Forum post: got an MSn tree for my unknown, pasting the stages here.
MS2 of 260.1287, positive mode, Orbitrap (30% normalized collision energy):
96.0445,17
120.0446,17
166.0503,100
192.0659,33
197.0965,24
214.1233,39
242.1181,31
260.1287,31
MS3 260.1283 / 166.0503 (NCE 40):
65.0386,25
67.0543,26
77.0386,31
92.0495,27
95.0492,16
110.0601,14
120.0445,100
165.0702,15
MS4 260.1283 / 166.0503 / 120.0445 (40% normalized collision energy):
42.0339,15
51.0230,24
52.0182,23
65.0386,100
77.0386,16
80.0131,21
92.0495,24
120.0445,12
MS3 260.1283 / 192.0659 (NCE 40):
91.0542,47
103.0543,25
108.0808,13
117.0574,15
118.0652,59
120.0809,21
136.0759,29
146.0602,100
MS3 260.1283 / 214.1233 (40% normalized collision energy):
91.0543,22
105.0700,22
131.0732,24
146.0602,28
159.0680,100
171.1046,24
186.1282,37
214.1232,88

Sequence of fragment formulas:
C15H18NO3+, minus C7H10 gives C8H8NO3+, minus CH2O2 gives C7H6NO+
C15H18NO3+, minus C5H8 gives C10H10NO3+
C15H18NO3+, minus CH2O2 gives C14H16NO+
- Adduct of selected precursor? [M+H-H2O]+
- Identify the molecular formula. C15H19NO4
- Ontology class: Lipids and lipid-like molecules > Prenol lipids > Terpene lactones
- Connectivity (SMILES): C1CC2(C)OC(=O)C3(CC(=O)C=C(C)C(N)=O)C1CC23
- Name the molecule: Pinthunamide
